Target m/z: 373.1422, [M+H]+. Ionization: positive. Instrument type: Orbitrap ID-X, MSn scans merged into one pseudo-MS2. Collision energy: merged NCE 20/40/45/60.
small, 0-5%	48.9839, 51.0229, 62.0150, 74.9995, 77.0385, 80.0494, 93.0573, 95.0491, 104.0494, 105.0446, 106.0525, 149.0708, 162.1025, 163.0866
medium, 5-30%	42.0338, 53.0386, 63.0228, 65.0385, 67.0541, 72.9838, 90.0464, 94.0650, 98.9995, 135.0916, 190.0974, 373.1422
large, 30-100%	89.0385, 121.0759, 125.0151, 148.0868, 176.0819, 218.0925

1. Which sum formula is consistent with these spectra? C19H21ClN4O2
2. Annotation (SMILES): [nH]1c(=O)cc2nc(C)c(CCC(=O)N(C)Cc3ccc(Cl)cc3)c(C)n12
